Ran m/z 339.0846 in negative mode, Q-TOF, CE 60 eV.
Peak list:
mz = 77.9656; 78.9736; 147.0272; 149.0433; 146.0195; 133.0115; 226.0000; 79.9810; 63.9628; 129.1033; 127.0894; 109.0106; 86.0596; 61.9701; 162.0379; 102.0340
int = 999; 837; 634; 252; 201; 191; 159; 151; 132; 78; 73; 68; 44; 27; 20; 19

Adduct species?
[M-H]-
Monoisotopic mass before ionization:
340.0915
The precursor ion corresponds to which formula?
C15H19N2O3S2-
Which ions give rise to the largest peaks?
149.0433 C9H9S-; 147.0272 C9H7S-; 146.0195 C9H6S-; 78.9736 HNO2S-; 77.9656 NO2S-
m/z 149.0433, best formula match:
C9H9S-
Q: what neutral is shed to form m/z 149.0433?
C6H10N2O3S
Proposed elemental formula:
C15H20N2O3S2
Calculate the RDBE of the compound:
7
Which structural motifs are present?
amide; sulfonamide; benzene ring; thiophene
Which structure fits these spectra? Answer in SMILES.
Cc1sc2ccccc2c1S(=O)(=O)NCCNC(=O)C(C)C
